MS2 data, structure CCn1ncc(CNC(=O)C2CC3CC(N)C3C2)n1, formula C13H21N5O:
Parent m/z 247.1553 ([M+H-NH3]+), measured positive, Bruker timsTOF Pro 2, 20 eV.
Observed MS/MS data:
[77.0398, 0.05]
[91.0551, 0.11]
[93.0708, 0.49]
[110.0720, 0.77]
[121.0654, 0.12]
[127.0987, 0.40]
[202.1347, 0.05]
[247.1562, 1.00]
CCS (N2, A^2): 159.6
